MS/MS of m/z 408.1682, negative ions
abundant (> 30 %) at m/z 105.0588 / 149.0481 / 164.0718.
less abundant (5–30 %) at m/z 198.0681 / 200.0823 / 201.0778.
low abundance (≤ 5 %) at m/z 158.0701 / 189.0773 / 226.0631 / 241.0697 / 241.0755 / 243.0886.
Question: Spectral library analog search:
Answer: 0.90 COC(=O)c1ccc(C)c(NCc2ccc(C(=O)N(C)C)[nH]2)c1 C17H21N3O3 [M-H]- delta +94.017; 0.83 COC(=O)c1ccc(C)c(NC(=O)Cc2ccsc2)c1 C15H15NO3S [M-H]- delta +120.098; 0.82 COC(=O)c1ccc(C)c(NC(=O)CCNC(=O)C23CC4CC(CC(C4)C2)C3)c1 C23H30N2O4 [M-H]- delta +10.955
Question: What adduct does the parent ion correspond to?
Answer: [M-H]-
Question: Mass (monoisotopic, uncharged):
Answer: 409.1750
Question: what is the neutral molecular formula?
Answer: C21H23N5O4
Question: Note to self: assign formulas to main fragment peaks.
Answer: 201.0778 C10H9N4O-; 200.0823 C11H10N3O-; 198.0681 C11H8N3O-; 164.0718 C9H10NO2-; 105.0588 C7H7N-
Question: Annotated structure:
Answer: COC(=O)c1ccc(C)c(NC(=O)CCc2c(C)nc3c(C(N)=O)cnn3c2C)c1
Question: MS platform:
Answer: Bruker timsTOF Pro 2
Question: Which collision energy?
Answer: 60 eV
Question: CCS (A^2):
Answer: 202.7
